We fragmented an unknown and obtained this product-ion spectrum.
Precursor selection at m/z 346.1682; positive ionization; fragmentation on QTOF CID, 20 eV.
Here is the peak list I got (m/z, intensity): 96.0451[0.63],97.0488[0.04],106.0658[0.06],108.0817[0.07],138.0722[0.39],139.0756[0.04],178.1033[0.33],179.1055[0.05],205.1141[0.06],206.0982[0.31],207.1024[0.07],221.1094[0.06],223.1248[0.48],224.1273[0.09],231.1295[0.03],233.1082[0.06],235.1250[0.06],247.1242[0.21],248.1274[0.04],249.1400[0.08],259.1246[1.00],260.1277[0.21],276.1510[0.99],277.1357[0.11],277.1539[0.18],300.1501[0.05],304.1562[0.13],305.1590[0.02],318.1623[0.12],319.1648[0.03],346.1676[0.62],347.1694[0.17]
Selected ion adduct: [M+H]+. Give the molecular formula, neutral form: C17H20FN5O2. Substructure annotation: amide, lactam, benzene ring, aryl fluoride. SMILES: CC(=O)NCc1cn(C2CCCN(c3ccc(F)cc3C)C2=O)nn1.
